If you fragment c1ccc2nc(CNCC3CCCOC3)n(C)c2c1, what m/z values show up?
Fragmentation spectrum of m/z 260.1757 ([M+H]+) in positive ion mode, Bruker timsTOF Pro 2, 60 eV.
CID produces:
77.039 30 C6H5+
91.055 11
92.050 78
103.042 42
104.050 13
117.058 18
128.051 24 C9H6N+
129.045 10 C8H5N2+
130.053 10 C8H6N2+
133.077 79 C8H9N2+
145.077 100 C9H9N2+
